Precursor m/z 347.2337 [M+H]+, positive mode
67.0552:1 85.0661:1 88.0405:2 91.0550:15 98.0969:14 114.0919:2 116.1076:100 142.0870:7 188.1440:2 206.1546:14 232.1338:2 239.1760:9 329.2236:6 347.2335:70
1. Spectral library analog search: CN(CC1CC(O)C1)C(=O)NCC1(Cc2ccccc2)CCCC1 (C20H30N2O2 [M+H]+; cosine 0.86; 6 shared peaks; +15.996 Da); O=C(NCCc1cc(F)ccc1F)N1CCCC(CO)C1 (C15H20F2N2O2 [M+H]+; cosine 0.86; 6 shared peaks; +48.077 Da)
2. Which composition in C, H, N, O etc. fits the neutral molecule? C20H30N2O3
3. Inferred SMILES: CN(CC1CC(O)C1)C(=O)NC1CC(OCc2ccccc2)C1(C)C
4. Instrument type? Bruker timsTOF Pro 2
5. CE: 20 eV
6. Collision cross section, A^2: 192.6
